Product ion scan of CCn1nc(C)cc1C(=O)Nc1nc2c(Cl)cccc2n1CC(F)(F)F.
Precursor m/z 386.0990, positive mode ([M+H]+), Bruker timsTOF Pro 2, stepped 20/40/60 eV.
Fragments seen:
**above 30% of base peak** 386.1007 [C16H16ClF3N5O+], 111.0922 [C6H11N2+]
**5-30%** 276.0152 [C10H6ClF3N3O+], 250.0360 [C9H8ClF3N3+], 193.0043, 137.0715 [C7H9N2O+], 109.0402 [C5H5N2O+], 83.0613 [C4H7N2+]
**below 5%** 358.0683 [C14H12ClF3N5O+]
CCS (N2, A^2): 186.8
